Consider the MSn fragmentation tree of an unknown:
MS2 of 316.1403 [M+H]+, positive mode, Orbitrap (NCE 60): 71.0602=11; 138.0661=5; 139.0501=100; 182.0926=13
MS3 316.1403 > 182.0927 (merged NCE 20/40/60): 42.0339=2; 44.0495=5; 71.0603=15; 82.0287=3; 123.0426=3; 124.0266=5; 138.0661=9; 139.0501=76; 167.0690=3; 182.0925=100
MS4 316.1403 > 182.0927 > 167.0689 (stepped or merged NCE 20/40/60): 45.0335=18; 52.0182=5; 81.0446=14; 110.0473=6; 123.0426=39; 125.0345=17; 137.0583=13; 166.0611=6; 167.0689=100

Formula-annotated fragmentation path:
C15H18N5O3+ -(C7H6N2O)-> C8H12N3O2+ -(CH3)-> C7H9N3O2+
Q: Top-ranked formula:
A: C15H17N5O3
Q: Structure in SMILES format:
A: COc1nn(C)cc1C(=O)NCCn1cc(-c2ccco2)cn1
